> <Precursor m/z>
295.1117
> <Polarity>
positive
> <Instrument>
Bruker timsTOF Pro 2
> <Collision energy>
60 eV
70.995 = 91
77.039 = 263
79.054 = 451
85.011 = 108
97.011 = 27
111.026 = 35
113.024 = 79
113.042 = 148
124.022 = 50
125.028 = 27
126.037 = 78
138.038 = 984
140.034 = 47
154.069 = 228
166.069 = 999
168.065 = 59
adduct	[M+H]+
formula	C14H18N2O3S
smiles	O=C(O)C1CC1C(=O)NCCc1nc2c(s1)CCCC2
